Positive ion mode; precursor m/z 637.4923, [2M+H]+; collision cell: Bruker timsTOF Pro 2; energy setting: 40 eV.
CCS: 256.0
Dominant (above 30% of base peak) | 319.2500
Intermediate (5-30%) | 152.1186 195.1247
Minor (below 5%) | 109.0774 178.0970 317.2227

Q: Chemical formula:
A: C18H30N4O
Q: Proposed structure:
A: CCCC(NC(=O)N1CCCc2c(cnn2C)C1)C1CCCC1
Q: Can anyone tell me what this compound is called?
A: N-(1-cyclopentylbutyl)-1-methyl-1H,4H,5H,6H,7H,8H-pyrazolo[4,3-c]azepine-5-carboxamide
